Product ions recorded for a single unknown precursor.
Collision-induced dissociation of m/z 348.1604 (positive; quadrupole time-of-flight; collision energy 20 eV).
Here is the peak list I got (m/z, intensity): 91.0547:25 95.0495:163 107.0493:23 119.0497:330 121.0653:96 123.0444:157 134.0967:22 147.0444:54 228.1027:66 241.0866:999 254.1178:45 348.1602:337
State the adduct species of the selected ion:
[M+H]+
neutral_monoisotopic_mass:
347.1521
Looking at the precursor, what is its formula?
C22H22NO3+
What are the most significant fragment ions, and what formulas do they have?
241.0866 C15H13O3+, 123.0444 C7H7O2+, 121.0653 C8H9O+, 119.0497 C8H7O+, 95.0495 C6H7O+
The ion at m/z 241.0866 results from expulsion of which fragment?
C7H9N
Formula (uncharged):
C22H21NO3
Degree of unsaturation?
13
What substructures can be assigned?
amide, benzene ring
What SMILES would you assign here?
c1ccc(OCCOc2ccccc2)c(C(=O)Nc2ccccc2C)c1
